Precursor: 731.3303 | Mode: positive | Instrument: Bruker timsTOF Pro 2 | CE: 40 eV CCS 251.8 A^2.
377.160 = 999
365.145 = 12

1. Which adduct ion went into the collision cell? [2M+Na]+
2. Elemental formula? C19H22N4O3
